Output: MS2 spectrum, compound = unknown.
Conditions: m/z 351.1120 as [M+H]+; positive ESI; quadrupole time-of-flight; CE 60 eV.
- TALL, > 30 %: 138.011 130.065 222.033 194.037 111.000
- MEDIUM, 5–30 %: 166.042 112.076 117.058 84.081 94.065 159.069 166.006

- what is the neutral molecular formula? C17H19ClN2O4
- Which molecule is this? 1-[1-(4-chlorophenyl)-2-oxopyrrolidine-3-carbonyl]piperidine-4-carboxylic acid
- Candidate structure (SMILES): O=C(O)C1CCN(C(=O)C2CCN(c3ccc(Cl)cc3)C2=O)CC1
